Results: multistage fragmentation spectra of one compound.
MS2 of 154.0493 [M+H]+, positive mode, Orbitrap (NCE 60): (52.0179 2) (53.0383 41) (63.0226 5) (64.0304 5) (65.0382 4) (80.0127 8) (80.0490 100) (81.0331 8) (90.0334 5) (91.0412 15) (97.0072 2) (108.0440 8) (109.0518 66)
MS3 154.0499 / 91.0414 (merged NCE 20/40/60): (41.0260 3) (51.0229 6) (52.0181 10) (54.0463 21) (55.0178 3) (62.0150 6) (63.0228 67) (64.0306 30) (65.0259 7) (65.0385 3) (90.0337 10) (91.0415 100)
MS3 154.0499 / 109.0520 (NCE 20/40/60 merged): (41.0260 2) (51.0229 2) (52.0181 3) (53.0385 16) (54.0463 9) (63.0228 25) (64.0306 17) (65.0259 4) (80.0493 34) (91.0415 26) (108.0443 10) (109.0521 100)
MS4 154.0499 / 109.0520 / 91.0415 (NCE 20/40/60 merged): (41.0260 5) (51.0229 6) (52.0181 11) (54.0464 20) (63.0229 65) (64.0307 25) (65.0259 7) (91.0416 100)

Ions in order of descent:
C7H8NO3+, minus CH3O3 gives C6H5N+
C7H8NO3+, minus CHO2 gives C6H7NO+, minus H2O gives C6H5N+
1. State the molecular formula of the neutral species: C7H7NO3
2. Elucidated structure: O=C(O)Cc1ccc(=O)[nH]c1
